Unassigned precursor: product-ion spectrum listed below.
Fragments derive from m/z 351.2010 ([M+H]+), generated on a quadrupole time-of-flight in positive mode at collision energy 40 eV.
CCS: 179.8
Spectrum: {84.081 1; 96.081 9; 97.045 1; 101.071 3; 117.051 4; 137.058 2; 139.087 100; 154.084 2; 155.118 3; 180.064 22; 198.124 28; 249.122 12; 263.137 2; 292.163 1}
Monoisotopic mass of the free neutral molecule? 350.1930. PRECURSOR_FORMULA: C15H26F3N4O2+. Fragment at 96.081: C6H10N+. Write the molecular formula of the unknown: C15H25F3N4O2. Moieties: amide, tertiary amine, urea, piperidine, trifluoromethyl. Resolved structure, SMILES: C1CCN(C(=O)NC2CCN(CC(=O)NC)CC2)CC1C(F)(F)F. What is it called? N-{1-[(methylcarbamoyl)methyl]piperidin-4-yl}-3-(trifluoromethyl)piperidine-1-carboxamide.
